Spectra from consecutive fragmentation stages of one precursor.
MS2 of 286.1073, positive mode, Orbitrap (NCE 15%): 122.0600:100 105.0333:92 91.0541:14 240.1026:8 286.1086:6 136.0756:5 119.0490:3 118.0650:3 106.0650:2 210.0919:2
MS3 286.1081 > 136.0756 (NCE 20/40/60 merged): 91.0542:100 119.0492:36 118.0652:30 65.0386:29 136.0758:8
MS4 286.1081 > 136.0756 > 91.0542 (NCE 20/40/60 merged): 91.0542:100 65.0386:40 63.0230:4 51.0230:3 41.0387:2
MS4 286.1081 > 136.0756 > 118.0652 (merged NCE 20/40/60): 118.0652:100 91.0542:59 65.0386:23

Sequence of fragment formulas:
C16H16NO4+ -(C8H6O3)-> C8H10NO+ -(CH3NO)-> C7H7+
C16H16NO4+ -(C8H6O3)-> C8H10NO+ -(H2O)-> C8H8N+
1. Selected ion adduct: [M+H]+
2. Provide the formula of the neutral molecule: C16H15NO4
3. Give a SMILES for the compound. O=C(NC(c1ccccc1)C(O)C(=O)O)c1ccccc1
